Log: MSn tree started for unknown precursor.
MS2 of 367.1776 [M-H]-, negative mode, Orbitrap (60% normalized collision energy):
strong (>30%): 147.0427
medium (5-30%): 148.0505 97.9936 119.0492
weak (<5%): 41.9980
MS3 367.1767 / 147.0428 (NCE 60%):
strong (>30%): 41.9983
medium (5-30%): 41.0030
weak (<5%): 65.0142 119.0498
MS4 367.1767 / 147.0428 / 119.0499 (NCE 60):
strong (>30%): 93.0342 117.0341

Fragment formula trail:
C20H23N4O3-, minus C13H18NO2 gives C7H5N3O-, minus CO gives C6H5N3-
formula: C20H24N4O3
smiles: CC(C)(C)NC(=O)COc1ccc(CNc2ccc3[nH]c(=O)[nH]c3c2)cc1
